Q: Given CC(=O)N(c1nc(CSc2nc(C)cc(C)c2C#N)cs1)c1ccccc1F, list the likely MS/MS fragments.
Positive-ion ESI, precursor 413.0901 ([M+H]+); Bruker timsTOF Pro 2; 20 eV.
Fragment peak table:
413.0901 100 C20H18FN4OS2+
373.0765 9
371.0796 72 C18H16FN4S2+
251.0473 7
249.0498 100 C12H10FN2OS+
209.0359 2
207.0393 38 C10H8FN2S+
136.0563 2 C8H7FN+
